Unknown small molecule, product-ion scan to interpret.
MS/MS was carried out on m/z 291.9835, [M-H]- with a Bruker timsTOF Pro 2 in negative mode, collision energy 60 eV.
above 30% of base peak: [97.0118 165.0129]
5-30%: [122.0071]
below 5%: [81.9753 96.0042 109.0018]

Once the [M-H]- adduct is accounted for, M = 291.9835 + 1.0073 = 292.9908 Da.
Formula: C9H6F3N3OS2, +1.2 ppm, RDBE 7 (one of 56 candidates at 10 ppm).
Can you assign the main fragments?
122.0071 C6H4NS-, loss of C3HF3N2OS
97.0118 C5H5S-, loss of C4F3N3OS
For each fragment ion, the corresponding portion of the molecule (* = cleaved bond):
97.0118 *c1ccc(C)s1
Taken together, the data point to Cc1ccc(C(=O)Nc2nnc(C(F)(F)F)s2)s1 (C9H6F3N3OS2).
